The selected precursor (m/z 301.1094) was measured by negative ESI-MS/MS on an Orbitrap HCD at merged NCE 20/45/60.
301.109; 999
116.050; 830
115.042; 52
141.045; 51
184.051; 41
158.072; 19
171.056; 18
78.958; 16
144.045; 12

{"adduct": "[M-H]-", "formula": "C18H14N4O", "fragments": "141.045 C9H5N2-, 116.050 C8H6N-, 115.042 C8H5N-", "smiles": "O=C(Nc1cn[nH]c1-c1ccccc1)c1ccc2[nH]ccc2c1"}
